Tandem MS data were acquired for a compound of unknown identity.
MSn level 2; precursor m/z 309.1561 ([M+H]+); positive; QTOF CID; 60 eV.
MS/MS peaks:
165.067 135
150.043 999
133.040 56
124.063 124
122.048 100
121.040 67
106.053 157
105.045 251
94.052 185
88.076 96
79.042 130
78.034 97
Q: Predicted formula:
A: C14H20N4O4
Q: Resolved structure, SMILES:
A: COc1ncc(C)cc1NC(=O)NCC(=O)N1CCOCC1
